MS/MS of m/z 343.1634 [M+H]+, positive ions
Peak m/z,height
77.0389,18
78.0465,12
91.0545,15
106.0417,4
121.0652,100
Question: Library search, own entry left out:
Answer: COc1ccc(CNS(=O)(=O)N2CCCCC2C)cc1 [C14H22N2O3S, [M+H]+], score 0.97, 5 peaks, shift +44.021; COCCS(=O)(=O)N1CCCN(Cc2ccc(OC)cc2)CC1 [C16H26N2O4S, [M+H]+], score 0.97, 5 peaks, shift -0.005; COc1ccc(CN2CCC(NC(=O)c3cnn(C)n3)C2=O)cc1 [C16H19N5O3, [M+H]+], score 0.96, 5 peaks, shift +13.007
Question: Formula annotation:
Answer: C17H21F3N2O2
Question: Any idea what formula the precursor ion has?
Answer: C17H22F3N2O2+
Question: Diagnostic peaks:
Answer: 121.0652 = methoxybenzyl; 91.0545 = benzyl/tropylium; 77.0389 = phenyl
Question: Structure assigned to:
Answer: (3S,4S)-N-cyclopropyl-N-[(4-methoxyphenyl)methyl]-4-(trifluoromethyl)pyrrolidine-3-carboxamide
Question: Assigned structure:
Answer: COc1ccc(CN(C(=O)C2CNCC2C(F)(F)F)C2CC2)cc1
Question: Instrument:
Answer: Bruker timsTOF Pro 2
Question: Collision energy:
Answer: 60 eV
Question: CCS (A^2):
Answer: 177.4
